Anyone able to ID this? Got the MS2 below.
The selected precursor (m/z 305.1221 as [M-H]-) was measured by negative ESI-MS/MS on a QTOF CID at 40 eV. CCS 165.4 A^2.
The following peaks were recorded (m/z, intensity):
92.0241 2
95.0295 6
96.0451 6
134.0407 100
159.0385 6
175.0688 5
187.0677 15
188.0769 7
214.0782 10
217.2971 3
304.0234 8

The [M-H]- assignment implies a neutral mass of 305.1221 + 1.0073 = 306.1294 Da.
Even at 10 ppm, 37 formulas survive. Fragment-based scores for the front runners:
C15H16F2N4O +0.5 ppm, 94%
C10H19FN6O2S +6.4 ppm, 91%
C15H19FN4S -6.8 ppm, 94%
Coverage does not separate C15H16F2N4O from C15H19FN4S; the formula is C15H16F2N4O (+0.5 ppm, RDBE 9).
How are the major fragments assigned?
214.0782 C12H9FN3-, loss of C3H6FNO
187.0677 C11H8FN2-, loss of C4H7FN2O
96.0451 C5H6NO-, loss of C10H9F2N3
95.0295 C6H4F-, loss of C9H11FN4O
Suggested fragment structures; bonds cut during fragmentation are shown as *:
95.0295 *c1ccc(F)cc1
So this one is (2S,4R)-4-fluoro-1-{[1-(4-fluorophenyl)-1H-pyrazol-5-yl]methyl}pyrrolidine-2-carboxamide, C15H16F2N4O, with SMILES NC(=O)C1CC(F)CN1Cc1ccnn1-c1ccc(F)cc1.
